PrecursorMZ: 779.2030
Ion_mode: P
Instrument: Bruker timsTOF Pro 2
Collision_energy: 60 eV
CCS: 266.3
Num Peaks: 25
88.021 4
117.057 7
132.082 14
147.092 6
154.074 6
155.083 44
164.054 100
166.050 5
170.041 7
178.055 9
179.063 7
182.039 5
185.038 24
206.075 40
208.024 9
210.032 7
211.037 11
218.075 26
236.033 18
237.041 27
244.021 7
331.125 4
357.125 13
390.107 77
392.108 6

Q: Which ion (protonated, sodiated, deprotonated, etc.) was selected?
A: [2M+H]+
Q: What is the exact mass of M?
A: 389.0980
Q: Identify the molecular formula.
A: C17H19N5O2S2
Q: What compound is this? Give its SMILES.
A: Cc1cccc(Nc2nnc(SCc3cc(=O)n(C)c(=O)n3C)s2)c1C
